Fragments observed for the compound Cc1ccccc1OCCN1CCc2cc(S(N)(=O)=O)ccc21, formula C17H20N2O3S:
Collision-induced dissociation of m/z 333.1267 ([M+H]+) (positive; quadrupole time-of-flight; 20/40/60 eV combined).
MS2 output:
mz	norm. int.
91.055	2
103.055	3
117.061	8
130.066	22
132.082	11
144.082	39
145.089	55
198.047	2
225.070	100
252.139	2
253.146	5
333.127	39
Collision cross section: 184.1
